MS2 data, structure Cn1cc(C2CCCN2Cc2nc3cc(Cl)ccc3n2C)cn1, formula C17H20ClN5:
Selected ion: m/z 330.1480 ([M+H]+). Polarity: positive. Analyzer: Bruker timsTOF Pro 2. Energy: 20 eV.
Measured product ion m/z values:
330.1488:53[C17H21ClN5+] 248.0957:48[C13H15ClN3+] 179.0378:34[C9H8ClN2+] 167.0372:12[C8H8ClN2+] 164.1189:100[C9H14N3+] 135.0925:13[C8H11N2+] 95.0610:10[C5H7N2+]
CCS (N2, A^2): 174.5
